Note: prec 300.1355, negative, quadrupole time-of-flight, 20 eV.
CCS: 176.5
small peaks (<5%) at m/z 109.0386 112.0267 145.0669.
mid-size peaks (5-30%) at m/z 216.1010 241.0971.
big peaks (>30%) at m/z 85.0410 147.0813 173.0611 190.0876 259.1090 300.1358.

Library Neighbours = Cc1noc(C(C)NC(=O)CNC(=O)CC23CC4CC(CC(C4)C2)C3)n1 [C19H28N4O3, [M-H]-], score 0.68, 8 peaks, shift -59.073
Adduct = [M-H]-
Formula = C16H19N3O3
Fragments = 259.1090 C14H15N2O3-; 190.0876 C11H12NO2-; 173.0611 C11H9O2-; 147.0813 C10H11O-; 85.0410 C3H5N2O-
Smiles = Cc1noc(C(C)NC(=O)CC2CCOc3ccccc32)n1
